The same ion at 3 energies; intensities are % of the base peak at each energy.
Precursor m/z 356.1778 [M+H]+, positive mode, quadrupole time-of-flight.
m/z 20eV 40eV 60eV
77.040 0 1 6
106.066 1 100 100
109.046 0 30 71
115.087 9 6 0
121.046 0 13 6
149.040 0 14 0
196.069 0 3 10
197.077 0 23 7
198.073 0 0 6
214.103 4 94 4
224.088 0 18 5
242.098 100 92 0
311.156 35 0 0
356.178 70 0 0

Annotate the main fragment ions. 311.156 C19H20FN2O+, 242.098 C15H13FNO+, 224.088 C15H11FN+, 214.103 C14H13FN+, 121.046 C8H6F+, 109.046 C7H6F+. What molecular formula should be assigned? C20H22FN3O2. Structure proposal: NC(=O)C1CCCN1Cc1ccccc1NC(=O)Cc1cccc(F)c1. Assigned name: 1-({2-[2-(3-fluorophenyl)acetamido]phenyl}methyl)pyrrolidine-2-carboxamide.
